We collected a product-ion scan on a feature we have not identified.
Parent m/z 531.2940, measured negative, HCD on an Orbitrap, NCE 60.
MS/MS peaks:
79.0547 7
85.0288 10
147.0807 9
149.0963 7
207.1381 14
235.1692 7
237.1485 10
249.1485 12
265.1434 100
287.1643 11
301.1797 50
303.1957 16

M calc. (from [M-H]-): 531.2940 + 1.0073 = 532.3013 Da
Mass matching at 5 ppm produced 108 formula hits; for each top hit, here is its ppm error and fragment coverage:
C28H43F3O6 +0.2 ppm, 100%
C26H40N6O6 +0.6 ppm, 100%
C30H44O8 -4.4 ppm, 100%
Result: C30H44O8 (-4.4 ppm, RDBE 9). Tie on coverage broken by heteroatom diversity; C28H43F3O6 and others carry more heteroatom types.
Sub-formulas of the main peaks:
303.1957 C19H27O3-, loss of C11H16O5
301.1797 C19H25O3-, loss of C11H18O5
287.1643 C18H23O3-, loss of C12H20O5
265.1434 C15H21O4-, loss of C15H22O4
249.1485 C15H21O3-, loss of C15H22O5
237.1485 C14H21O3-, loss of C16H22O5
207.1381 C13H19O2-, loss of C17H24O6
147.0807 C10H11O-, loss of C20H32O7
85.0288 C4H5O2-, loss of C26H38O6
NP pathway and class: Terpenoids / Triterpenoids / Lanostane, Tirucallane and Euphane triterpenoids
From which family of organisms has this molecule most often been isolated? Ganodermataceae
Name: Ganoderic Acid G; Formula: C30H44O8; SMILES: CC(CC(=O)CC(C)C1CC(=O)C2(C)C3=C(C(=O)C(O)C12C)C1(C)CCC(O)C(C)(C)C1CC3O)C(=O)O
